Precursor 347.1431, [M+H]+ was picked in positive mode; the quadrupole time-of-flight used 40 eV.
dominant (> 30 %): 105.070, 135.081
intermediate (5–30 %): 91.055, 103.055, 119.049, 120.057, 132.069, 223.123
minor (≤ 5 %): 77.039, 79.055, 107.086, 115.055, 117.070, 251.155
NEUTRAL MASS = 346.1351
PRECURSOR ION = C18H23N2O3S+
FORMULA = C18H22N2O3S
GROUPS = methoxy, aniline nitrogen, sulfonamide, benzene ring
SMILES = COCc1ccc(CNc2cccc(N3CCCS3(=O)=O)c2)cc1
